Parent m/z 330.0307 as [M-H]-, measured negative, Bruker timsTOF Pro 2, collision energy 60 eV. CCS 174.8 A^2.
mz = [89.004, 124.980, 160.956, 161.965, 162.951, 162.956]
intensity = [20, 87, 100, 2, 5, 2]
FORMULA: C14H15Cl2NO4
SMILES: O=C(O)C1CCCCN1C(=O)COc1cc(Cl)cc(Cl)c1
